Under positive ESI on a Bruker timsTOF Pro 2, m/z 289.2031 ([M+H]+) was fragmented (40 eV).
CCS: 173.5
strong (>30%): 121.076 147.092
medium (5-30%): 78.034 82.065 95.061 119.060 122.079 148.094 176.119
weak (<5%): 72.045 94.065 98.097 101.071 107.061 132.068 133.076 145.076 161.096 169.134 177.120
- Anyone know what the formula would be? C16H24N4O
- Substructure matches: amide; tertiary amine; aniline nitrogen; pyridine; piperazine
- Top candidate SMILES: O=C(CN1CCN(c2ccccn2)CC1)NC1CCCC1
